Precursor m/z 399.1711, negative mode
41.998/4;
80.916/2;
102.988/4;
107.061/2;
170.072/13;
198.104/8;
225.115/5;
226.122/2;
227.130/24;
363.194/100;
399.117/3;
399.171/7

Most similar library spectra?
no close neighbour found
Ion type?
[M+Cl]-
Which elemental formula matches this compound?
C20H24N6O
Main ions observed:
363.194 C20H23N6O-; 227.130 C13H15N4-; 225.115 C13H13N4-; 198.104 C12H12N3-; 170.072 C10H8N3-; 41.998 CNO-
What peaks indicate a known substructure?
41.998 = cyanate
Degrees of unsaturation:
12
Which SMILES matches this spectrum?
CC(C)(C(=O)N1CCC(c2nc(-c3ccccc3)n[nH]2)CC1)c1cnc[nH]1
MS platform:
Orbitrap ID-X, MSn scans merged into one pseudo-MS2
Energy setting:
merged NCE 15/20/40/60
